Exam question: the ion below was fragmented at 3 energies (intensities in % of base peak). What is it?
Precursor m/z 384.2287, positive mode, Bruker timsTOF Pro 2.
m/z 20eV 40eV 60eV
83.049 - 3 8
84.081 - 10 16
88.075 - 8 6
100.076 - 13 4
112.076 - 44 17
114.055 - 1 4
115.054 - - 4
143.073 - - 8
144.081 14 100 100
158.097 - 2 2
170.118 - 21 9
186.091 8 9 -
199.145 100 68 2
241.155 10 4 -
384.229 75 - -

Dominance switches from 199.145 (C10H19N2O2+) to 144.081 (C10H10N+) across the collision energy range.
adduct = [M+H]+
fragments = 199.145 C10H19N2O2+, 170.118 C9H16NO2+, 144.081 C10H10N+, 112.076 C6H10NO+, 100.076 C5H10NO+, 84.081 C5H10N+
formula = C22H29N3O3
smiles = [nH]1cc(CCC(=O)N2CC(C)C(C(=O)N3CCOCC3)C2)c2cc(C)ccc12
name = rac-3-(5-methyl-1H-indol-3-yl)-1-[(3R,4R)-3-methyl-4-(morpholine-4-carbonyl)pyrrolidin-1-yl]propan-1-one
